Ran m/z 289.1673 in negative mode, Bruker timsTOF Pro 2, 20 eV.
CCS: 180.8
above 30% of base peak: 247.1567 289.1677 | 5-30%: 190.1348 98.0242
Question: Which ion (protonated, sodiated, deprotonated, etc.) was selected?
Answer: [M-H]-
Question: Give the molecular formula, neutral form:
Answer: C15H22N4O2
Question: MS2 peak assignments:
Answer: 247.1567 C13H19N4O-, 190.1348 C11H16N3-, 98.0242 C4H4NO2-
Question: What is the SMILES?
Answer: CC(=O)NCC(=O)Nc1cnc(N2CCCCC2)c(C)c1
Question: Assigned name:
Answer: 2-acetamido-N-[5-methyl-6-(piperidin-1-yl)pyridin-3-yl]acetamide
